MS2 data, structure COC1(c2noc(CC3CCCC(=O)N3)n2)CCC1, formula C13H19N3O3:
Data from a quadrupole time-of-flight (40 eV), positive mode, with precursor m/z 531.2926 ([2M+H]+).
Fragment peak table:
85.0654 56 C5H9O+
95.0616 82 C5H7N2+
98.0606 740 C5H8NO+
137.0711 343 C7H9N2O+
140.0722 58
169.0953 194 C8H13N2O2+
182.0946 80
234.1247 999 C12H16N3O2+
234.1582 66
266.1507 878 C13H20N3O3+
CCS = 216.4
